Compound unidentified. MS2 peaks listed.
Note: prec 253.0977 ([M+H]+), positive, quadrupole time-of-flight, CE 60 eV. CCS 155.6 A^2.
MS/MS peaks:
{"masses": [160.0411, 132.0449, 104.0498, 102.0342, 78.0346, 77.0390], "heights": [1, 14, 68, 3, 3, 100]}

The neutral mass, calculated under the [M+H]+ assumption, is 253.0977 - 1.0073 = 252.0904 Da.
Neutral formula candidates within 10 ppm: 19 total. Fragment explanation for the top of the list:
C8H12N8S -0.6 ppm, 100%
C15H12N2O2 +2.2 ppm, 100%
C12H13FN2O3 -2.4 ppm, 100%
Both C15H12N2O2 and C8H12N8S annotate the same product ions, yet the formula is C15H12N2O2 (+2.2 ppm, RDBE 11).
Interpretation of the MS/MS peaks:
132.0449 C8H6NO+, loss of C7H7NO
104.0498 C7H6N+, loss of C8H7NO2
77.0390 C6H5+, loss of C9H8N2O2; phenyl
The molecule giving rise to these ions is N(C(=O)c1oc2ccccc2c1N)c1ccccc1 (C15H12N2O2).
